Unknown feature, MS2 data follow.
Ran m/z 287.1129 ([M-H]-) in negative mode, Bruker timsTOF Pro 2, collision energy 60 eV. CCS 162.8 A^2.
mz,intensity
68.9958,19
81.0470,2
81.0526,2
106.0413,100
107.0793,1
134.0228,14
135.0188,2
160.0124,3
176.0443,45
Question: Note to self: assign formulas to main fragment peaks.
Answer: 176.0443 C6H5F3N3-, 106.0413 C5H4N3-, 68.9958 CF3-
Question: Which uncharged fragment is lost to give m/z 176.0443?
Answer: C6H9NO
Question: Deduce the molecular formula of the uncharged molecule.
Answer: C12H15F3N4O
Question: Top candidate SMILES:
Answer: Cc1cc(C(F)(F)F)nc(NC2CCC(=O)NC2C)n1
Question: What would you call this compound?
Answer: 6-methyl-5-{[4-methyl-6-(trifluoromethyl)pyrimidin-2-yl]amino}piperidin-2-one
